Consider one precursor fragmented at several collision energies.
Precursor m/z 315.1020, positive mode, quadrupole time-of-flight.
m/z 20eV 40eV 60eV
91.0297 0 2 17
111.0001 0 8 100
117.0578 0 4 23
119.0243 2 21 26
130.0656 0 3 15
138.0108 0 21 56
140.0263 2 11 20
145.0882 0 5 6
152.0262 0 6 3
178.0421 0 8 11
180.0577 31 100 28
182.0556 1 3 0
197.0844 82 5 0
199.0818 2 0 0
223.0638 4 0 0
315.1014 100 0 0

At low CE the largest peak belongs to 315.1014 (C16H16ClN4O+); by high CE, 111.0001 (C6H4Cl+) is largest.
Ionized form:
[M+H-H2O]+
What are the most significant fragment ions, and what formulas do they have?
197.0844 C10H14ClN2+, 180.0577 C10H11ClN+, 178.0421 C10H9ClN+, 140.0263 C7H7ClN+, 138.0108 C7H5ClN+, 130.0656 C9H8N+, 117.0578 C8H7N+, 111.0001 C6H4Cl+
Best-fit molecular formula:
C16H17ClN4O2
Q: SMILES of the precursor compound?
O=C(O)c1ccc(Cl)c(CN2CCN(c3ncccn3)CC2)c1
